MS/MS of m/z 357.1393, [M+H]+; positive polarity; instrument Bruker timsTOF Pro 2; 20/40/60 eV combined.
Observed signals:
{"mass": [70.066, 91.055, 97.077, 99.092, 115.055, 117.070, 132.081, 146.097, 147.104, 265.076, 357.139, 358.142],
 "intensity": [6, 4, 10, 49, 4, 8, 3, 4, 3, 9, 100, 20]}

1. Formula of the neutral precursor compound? C18H20N4O2S
2. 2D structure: c1ccccc1CC1CN(S(=O)(=O)c2cncc(C#N)c2)CCN1C
